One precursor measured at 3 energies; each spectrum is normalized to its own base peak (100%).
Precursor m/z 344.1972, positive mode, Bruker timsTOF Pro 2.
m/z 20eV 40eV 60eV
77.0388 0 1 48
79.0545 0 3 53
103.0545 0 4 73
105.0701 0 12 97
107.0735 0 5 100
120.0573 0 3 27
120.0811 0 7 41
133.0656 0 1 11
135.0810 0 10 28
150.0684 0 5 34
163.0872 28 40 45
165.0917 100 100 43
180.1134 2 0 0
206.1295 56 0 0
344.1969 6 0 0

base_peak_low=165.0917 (C10H13O2+); base_peak_high=107.0735 (C7H9N+)
{"adduct": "[M+H]+", "fragments": "206.1295 C11H16N3O+; 165.0917 C10H13O2+; 163.0872 C9H11N2O+; 135.0810 C9H11O+; 133.0656 C9H9O+; 120.0811 C8H10N+; 107.0735 C7H9N+; 105.0701 C8H9+", "formula": "C19H25N3O3", "smiles": "C(=O)(NCCc1ccc(C)nc1)NC(C)c1ccc(OC)cc1OC"}
